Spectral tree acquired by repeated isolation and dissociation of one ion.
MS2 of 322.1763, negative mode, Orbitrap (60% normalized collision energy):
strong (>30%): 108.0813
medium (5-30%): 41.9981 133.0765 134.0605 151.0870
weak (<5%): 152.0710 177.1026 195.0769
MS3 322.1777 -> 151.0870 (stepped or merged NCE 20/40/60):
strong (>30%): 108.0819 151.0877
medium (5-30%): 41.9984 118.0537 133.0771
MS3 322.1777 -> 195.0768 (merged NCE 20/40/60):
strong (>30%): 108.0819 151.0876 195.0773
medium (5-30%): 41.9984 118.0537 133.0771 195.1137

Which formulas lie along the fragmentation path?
C16H24N3O4- -(C8H13NO3)-> C8H11N2O-
- Which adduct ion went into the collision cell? [M-H]-
- Formula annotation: C16H25N3O4
- Any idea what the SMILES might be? CCc1c(C(=O)N2CCOCC2CCOC)[nH]c(C)c1C(N)=O
